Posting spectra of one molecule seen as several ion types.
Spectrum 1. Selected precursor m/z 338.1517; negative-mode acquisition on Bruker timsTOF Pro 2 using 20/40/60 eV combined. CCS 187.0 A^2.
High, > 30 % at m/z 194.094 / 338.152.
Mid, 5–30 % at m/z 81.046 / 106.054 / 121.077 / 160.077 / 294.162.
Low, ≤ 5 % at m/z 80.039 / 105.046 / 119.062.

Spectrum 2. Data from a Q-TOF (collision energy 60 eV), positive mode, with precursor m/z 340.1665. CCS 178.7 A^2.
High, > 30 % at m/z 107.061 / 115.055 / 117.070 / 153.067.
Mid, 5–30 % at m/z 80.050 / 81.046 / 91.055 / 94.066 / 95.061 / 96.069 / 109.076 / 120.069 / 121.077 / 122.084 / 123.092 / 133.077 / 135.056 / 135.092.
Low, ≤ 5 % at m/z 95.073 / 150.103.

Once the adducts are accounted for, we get 339.1590 from 338.1517 as [M-H]-; 339.1592 from 340.1665 as [M+H]+.
Which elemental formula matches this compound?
C19H21N3O3
Assign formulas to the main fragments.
from the [M-H]- precursor, 294.162 C18H20N3O-, 194.094 C9H12N3O2-, 160.077 C10H10NO-, 121.077 C7H9N2-, 106.054 C6H6N2-
Compound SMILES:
Cn1cncc1C1CN(C(=O)C2CCc3ccccc32)CC1C(=O)O
